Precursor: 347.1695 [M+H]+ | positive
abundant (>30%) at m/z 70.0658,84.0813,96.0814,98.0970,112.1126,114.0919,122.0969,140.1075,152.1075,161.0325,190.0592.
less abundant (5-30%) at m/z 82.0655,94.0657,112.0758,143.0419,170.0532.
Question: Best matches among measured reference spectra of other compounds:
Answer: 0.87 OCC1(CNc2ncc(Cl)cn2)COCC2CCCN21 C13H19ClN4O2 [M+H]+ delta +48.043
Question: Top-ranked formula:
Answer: C15H21F3N4O2
Question: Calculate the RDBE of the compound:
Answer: 6
Question: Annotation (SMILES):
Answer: Cc1cc(C(F)(F)F)nc(NCC2(CO)COCC3CCCN32)n1
Question: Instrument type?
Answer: Bruker timsTOF Pro 2
Question: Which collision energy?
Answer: 60 eV
Question: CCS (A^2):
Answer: 168.6
